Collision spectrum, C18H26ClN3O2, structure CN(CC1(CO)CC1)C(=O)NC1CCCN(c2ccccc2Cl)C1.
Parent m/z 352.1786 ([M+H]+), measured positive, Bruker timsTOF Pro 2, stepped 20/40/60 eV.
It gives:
111.0000:3[C6H4Cl+] 116.1073:7[C6H14NO+] 130.0655:2[C9H8N+] 138.0111:13[C7H5ClN+] 140.0269:4[C7H7ClN+] 152.0266:4[C8H7ClN+] 166.0425:10[C9H9ClN+] 194.0740:74[C11H13ClN+] 237.0796:100[C12H14ClN2O+] 334.1685:3[C18H25ClN3O+] 352.1791:20[C18H27ClN3O2+]
